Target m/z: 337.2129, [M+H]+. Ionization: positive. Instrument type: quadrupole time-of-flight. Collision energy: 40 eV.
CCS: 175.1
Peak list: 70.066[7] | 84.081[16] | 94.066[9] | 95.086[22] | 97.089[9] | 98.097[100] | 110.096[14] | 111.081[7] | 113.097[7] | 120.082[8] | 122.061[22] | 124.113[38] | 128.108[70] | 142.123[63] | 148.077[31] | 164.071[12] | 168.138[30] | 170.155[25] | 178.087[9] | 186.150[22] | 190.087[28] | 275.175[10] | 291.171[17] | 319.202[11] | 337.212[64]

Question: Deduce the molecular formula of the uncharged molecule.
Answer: C18H28N2O4
Question: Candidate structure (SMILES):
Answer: CC(=O)Nc1ccc(OCC(O)CN2CCCCC2CCO)cc1
